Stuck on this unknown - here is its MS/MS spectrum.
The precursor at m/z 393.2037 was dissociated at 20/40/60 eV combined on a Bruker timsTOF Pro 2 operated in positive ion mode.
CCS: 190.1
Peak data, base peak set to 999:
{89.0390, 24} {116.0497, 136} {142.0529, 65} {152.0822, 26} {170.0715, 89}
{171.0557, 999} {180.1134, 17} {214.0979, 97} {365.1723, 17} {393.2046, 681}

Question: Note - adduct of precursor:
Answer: [M+H]+
Question: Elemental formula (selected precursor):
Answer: C21H25N6O2+
Question: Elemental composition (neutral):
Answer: C21H24N6O2
Question: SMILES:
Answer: CCOc1cc(C)nc(N2CCN(C(=O)c3ccn(-c4ccccc4)n3)CC2)n1
